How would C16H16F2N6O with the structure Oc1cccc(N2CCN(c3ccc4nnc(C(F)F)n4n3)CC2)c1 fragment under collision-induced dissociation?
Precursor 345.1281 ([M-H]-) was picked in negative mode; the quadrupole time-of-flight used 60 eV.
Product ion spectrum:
strong (>30%): 149.0267 [C6H2FN4-] 169.0324 [C6H3F2N4-]
medium (5-30%): 77.0154 108.0457 [C6H6NO-] 120.0431 134.0596 [C8H8NO-] 190.0519 [C8H5FN5-]
weak (<5%): 90.0350 [C6H4N-] 118.0399 132.0450 [C8H6NO-] 164.0372 [C6H3FN5-] 184.0400
CCS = 189.3
